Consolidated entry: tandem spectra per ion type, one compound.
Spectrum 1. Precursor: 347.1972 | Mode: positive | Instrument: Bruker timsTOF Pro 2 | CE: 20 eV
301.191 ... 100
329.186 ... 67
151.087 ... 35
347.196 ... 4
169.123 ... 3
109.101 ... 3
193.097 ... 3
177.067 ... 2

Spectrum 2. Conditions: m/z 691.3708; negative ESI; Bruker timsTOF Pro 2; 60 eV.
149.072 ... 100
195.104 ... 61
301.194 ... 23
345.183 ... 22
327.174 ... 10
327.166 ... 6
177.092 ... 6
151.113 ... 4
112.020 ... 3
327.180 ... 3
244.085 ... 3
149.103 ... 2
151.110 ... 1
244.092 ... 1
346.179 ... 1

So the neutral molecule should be 346.1899 from 347.1972 as [M+H]+; 346.1890 from 691.3708 as [2M-H]-.
Neutral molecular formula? C19H26N2O4
Interpreted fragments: from the [2M-H]- precursor, 345.183 C19H25N2O4-, 301.194 C18H25N2O2-, 195.104 C11H15O3-, 177.092 C11H13O2-, 149.072 C8H9N2O-
Proposed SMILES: CC(=O)Nc1ccc(NC(=O)C(C)(CC(=O)O)C2CCCCC2)cc1
Exam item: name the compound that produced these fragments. 3-cyclohexyl-3-[(4-acetamidophenyl)carbamoyl]-3-methylpropanoic acid
